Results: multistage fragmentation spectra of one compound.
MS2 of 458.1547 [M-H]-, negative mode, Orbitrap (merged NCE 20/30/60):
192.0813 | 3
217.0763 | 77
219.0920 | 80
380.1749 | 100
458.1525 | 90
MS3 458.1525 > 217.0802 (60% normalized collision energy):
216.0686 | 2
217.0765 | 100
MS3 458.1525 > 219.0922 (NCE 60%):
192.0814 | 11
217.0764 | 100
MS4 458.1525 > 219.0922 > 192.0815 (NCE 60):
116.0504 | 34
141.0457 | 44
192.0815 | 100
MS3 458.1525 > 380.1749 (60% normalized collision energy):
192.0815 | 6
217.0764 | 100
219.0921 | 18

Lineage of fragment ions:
C26H24N3O3S- -(C11H13NO3S)-> C15H11N2- -(CHN)-> C14H10N-
C26H24N3O3S- -(CH2O2S)-> C25H22N3O-
{"formula": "C26H25N3O3S", "smiles": "CCC(NC(=O)c1c(NS(C)(=O)=O)c(-c2ccccc2)nc2ccccc12)c1ccccc1", "name": "Pavinetant"}
